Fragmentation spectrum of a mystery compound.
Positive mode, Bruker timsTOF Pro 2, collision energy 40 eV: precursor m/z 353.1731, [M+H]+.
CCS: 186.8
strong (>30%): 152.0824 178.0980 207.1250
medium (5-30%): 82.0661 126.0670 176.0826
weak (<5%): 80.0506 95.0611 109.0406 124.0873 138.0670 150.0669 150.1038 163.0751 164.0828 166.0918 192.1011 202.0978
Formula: C18H20N6O2
Smiles: COc1ccnc(N2CCN(Cc3nc4ccccc4c(=O)[nH]3)CC2)n1
